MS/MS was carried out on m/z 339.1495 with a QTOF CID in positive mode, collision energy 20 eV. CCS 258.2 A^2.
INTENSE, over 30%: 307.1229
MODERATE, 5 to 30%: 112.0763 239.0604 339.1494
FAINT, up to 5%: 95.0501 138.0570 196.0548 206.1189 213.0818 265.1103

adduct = [M+H]+
candidate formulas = C15H20ClFN6 (+0.1 ppm), C15H28ClO4P (+2.5 ppm), C15H22N4O3S (+2.8 ppm), C21H23O2P (-4.0 ppm), C19H24ClFO2 (-7.9 ppm); 52 CHNOPSFCl formulas within 10 ppm
formula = C15H22N4O3S
fragments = 307.1229 C14H19N4O2S+; 239.0604 C9H11N4O2S+; 213.0818 C8H13N4OS+; 206.1189 C12H16NO2+; 112.0763 C6H10NO+
rdbe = 7
smiles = COC1(CC(=O)N2CCC(C(=O)Nc3nncs3)CC2)CCC1
name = 1-[2-(1-methoxycyclobutyl)acetyl]-N-(1,3,4-thiadiazol-2-yl)piperidine-4-carboxamide
